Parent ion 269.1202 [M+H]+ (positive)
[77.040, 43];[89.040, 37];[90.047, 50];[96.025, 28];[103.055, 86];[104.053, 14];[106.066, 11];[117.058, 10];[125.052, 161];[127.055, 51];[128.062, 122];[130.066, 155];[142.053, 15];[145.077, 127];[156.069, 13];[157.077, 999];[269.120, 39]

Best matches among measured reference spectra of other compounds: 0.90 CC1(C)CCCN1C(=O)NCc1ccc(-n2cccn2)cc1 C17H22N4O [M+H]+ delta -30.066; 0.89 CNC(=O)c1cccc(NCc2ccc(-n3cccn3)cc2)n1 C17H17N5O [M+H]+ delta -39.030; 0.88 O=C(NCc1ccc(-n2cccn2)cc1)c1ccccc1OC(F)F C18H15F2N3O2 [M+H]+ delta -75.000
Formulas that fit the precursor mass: C9H21ClN4OS (+1.7 ppm), C15H13FN4 (+1.9 ppm), C12H14F2N4O (-2.4 ppm), C7H20N6OS2 (-4.0 ppm); 19 CHNOPSFCl formulas within 10 ppm
What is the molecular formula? C15H13FN4
Fragmentation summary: 157.077 C10H9N2+; 145.077 C9H9N2+; 125.052 C6H6FN2+
Q: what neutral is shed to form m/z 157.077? C5H5FN2
Can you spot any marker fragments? 77.040 = phenyl
Report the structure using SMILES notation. Fc1ccc(NCc2ccc(-n3cccn3)cc2)nc1
Instrument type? Bruker timsTOF Pro 2
Energy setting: 20/40/60 eV combined
Collision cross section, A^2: 162.7
